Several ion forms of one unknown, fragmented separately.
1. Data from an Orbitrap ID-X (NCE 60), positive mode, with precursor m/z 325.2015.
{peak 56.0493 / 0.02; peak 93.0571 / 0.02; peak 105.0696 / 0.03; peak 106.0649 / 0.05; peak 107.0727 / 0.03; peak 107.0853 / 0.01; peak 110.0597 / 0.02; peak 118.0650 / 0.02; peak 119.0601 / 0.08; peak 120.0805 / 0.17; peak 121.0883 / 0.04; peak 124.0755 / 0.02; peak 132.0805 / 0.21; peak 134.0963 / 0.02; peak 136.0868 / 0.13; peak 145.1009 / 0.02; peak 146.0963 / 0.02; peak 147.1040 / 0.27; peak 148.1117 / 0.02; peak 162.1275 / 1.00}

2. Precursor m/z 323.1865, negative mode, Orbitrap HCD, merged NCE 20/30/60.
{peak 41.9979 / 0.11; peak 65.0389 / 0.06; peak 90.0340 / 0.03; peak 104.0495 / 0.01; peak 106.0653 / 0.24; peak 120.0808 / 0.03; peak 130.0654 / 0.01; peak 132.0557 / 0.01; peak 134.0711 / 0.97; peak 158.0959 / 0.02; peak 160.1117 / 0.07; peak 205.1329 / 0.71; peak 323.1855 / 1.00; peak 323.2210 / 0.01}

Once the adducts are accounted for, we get 324.1942 from 325.2015 as [M+H]+, 324.1938 from 323.1865 as [M-H]-.
Formula	C19H24N4O
Fragments	from the [M-H]- precursor, 205.1329 C12H17N2O-, 160.1117 C11H14N-, 134.0711 C7H8N3-, 106.0653 C7H8N-, 41.9979 CNO-
Smiles	CCC(Nc1ccc(C)cc1C)C(=O)NN=Cc1cccc(C)n1
